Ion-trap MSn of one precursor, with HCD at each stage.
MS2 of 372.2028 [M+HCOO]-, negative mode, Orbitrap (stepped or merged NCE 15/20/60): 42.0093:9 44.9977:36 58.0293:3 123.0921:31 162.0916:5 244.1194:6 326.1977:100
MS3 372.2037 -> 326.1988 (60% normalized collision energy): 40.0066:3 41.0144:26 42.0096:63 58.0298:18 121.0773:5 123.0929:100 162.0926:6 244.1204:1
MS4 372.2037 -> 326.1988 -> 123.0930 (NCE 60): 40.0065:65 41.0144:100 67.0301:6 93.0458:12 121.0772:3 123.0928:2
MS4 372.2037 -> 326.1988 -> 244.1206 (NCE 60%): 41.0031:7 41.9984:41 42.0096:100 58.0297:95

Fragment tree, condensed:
C19H26N5O3- -(CH2O2)-> C18H24N5O- -(C6H10)-> C12H14N5O-
FORMULA: C18H25N5O
SMILES: O=C(CCCc1ccccc1)NCc1nnnn1C1CCCCC1
